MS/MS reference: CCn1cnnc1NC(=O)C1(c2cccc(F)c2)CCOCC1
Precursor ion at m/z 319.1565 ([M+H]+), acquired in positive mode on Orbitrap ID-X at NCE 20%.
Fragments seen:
# mz,Rel. Int.
113.082,0.11
135.060,0.03
139.061,0.03
161.076,0.04
179.087,0.38
319.156,1.00
